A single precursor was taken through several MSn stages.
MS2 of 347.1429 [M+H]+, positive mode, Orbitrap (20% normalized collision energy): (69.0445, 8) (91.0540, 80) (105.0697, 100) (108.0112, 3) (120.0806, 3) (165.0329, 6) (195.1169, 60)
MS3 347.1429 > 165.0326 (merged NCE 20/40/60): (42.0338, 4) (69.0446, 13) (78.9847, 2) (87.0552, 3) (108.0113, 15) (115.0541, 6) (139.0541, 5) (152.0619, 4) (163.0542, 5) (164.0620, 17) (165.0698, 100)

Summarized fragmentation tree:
C18H23N2O3S+ -(C14H14)-> C4H9N2O3S+
Formula: C18H22N2O3S
Smiles: Cc1ccc(CNC(=O)CN(Cc2ccccc2)S(C)(=O)=O)cc1
